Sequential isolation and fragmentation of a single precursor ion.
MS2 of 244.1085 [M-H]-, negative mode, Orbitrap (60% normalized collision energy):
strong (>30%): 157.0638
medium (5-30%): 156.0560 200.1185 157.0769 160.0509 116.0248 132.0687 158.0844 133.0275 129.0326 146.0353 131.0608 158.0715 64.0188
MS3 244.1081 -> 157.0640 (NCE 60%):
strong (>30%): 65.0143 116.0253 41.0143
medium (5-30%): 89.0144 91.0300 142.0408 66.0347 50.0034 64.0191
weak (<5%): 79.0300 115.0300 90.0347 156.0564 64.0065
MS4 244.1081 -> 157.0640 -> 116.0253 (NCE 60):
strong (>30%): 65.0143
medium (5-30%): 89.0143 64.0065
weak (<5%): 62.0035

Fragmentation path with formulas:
C13H14N3O2- -(C4H7O2)-> C9H7N3- -(C3H5)-> C6H2N3-
Formula	C13H15N3O2
Smiles	C1CC1c1cc(C(=O)O)c2cnn(C(C)C)c2n1
